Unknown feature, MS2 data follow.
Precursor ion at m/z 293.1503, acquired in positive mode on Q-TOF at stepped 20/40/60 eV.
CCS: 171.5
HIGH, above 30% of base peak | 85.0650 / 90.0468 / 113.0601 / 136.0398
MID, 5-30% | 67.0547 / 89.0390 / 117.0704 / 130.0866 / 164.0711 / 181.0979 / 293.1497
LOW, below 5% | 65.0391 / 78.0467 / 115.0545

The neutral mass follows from [M+H]+ as 293.1503 - 1.0073 = 292.1430 Da.
10 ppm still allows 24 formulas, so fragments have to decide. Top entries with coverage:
C8H20N8O2S +0.1 ppm, 54%
C15H20N2O4 +2.5 ppm, 100%
C9H21N6O3P +6.0 ppm, 54%
C8H17FN8O3 +7.7 ppm, 64%
Note: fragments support C15H20N2O4 best. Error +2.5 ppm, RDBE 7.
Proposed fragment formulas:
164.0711 C9H10NO2+, loss of C6H11NO2
136.0398 C7H6NO2+, loss of C8H15NO2
130.0866 C6H12NO2+, loss of C9H9NO2
113.0601 C6H9O2+, loss of C9H12N2O2
85.0650 C5H9O+, loss of C10H12N2O3
For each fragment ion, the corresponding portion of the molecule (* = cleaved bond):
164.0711 *C(CC)c1cccc([N+](=O)[O-])c1
136.0398 *C(*)c1cccc([N+](=O)[O-])c1
130.0866 *NC(=O)C1CCOCC1
113.0601 *C(=O)C1CCOCC1
Compound: N-[1-(3-nitrophenyl)propyl]oxane-4-carboxamide. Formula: C15H20N2O4. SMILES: CCC(NC(=O)C1CCOCC1)c1cccc([N+](=O)[O-])c1.
FYI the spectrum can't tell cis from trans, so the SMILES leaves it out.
